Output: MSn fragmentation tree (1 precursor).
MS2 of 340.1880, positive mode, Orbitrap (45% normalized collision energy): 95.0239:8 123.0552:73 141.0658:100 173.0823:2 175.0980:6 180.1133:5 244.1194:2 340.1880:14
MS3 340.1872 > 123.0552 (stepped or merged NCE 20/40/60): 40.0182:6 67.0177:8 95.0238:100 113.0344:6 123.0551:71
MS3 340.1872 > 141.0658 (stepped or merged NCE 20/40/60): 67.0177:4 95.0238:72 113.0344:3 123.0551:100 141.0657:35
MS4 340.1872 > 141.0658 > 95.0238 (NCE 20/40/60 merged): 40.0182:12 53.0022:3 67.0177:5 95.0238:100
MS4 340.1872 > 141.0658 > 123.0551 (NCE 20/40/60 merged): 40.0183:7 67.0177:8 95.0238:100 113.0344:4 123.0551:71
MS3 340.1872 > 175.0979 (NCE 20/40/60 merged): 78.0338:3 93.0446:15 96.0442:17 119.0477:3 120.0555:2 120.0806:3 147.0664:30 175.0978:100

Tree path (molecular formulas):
C17H22N7O+ -(C11H15N5)-> C6H7N2O+
C17H22N7O+ -(C8H11N3O)-> C9H11N4+
What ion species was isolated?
[M+H]+
Elemental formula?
C17H21N7O
Connectivity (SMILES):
CCn1ccc(C(=O)N2CCCN(c3nnc4ccccn34)CC2)n1
Common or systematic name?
(1-ethyl-1H-pyrazol-3-yl)(4-[1,2,4]triazolo[4,3-a]pyridin-3-yl-1,4-diazepan-1-yl)methanone
